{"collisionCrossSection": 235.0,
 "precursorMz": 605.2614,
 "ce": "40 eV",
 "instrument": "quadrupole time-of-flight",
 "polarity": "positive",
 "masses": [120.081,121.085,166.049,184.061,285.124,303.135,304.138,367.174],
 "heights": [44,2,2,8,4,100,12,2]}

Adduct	[2M+H]+
Formula	C16H18N2O4
Rdbe	9
Smiles	Cc1ccc(N2CC(C(=O)NC3(C(=O)O)CC3)CC2=O)cc1
